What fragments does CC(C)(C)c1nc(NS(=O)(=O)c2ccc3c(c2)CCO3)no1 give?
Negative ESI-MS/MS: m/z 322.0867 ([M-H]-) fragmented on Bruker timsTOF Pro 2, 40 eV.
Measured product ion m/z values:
> 30 %	223.0183,183.0124 [C8H7O3S-],119.0496 [C8H7O-]
≤ 5 %	135.0441
CCS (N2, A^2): 178.7
